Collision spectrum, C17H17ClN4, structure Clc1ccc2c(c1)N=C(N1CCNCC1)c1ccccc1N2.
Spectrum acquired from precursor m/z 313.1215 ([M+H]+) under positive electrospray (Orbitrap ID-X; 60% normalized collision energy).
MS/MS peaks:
44.0495 21 C2H6N+
70.0651 202 C4H8N+
192.0683 999 C13H8N2+
226.0294 30 C13H7ClN2+
227.0374 226 C13H8ClN2+
253.0527 27 C15H10ClN2+
270.0796 205 C15H13ClN3+
296.0954 26 C17H15ClN3+
